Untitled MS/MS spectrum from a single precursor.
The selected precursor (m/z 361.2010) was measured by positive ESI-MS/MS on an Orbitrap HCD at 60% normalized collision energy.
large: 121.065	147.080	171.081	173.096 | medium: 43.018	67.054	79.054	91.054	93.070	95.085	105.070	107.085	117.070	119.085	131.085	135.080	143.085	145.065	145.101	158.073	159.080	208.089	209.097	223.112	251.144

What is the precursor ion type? [M+H]+. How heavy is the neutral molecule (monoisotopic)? 360.1937. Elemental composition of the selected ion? C21H29O5+. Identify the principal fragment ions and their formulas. 171.081 C12H11O+; 147.080 C10H11O+; 121.065 C8H9O+. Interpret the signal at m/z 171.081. C12H11O+. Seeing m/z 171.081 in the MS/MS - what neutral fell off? C9H18O4. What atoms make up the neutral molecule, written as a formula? C21H28O5. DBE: 8. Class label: Hydroxysteroids. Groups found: ketone, alcohol, steroid-type tetracycle. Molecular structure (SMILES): CC12C=CC(=O)C=C1CCC1C2C(O)CC2(C)C1CCC2(O)C(=O)CO. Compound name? prednisolone.
